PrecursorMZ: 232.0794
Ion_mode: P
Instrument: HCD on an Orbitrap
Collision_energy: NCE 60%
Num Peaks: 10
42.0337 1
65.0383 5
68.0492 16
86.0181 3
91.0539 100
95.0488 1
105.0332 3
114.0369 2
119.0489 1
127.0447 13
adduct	[M]+
formula	C13H14NOS+
fragments	127.0447 C6H9NS+, 91.0539 C7H7+
class	Organic oxygen compounds > Organooxygen compounds > Carbonyl compounds
smiles	Cc1sc[n+](CC(=O)c2ccccc2)c1C
name	Alagebrium
